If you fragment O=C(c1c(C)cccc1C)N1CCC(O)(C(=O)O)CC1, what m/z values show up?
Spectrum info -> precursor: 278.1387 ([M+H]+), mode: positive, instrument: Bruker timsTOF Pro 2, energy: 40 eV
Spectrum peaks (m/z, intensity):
Major:
105.071 / 133.066
Moderate:
77.039 / 79.055 / 103.055
Minor:
98.024
CCS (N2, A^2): 161.1
